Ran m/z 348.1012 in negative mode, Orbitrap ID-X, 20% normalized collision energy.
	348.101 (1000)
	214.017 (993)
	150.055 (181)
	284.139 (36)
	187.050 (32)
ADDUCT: [M-H]-
FORMULA: C16H19N3O4S
SMILES: COC(=O)c1ccc(S(=O)(=O)NCc2cnn3c2CCCC3)cc1
